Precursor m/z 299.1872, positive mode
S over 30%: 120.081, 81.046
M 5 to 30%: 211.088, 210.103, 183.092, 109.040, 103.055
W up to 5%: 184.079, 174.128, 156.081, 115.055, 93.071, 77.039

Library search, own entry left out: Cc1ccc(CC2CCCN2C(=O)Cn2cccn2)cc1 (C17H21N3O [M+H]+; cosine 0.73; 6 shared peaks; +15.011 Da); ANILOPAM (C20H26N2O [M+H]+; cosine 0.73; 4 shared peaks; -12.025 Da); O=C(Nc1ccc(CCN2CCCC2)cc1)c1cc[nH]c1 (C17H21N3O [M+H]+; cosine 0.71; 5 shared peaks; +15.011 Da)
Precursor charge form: [M+H]+
Suggest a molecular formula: C17H22N4O
Precursor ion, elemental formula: C17H23N4O+
Which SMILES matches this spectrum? O=C(Cc1ccn[nH]1)NCC(c1ccccc1)N1CCCC1
Instrument: Bruker timsTOF Pro 2
Energy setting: 40 eV
Collision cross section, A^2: 171.3
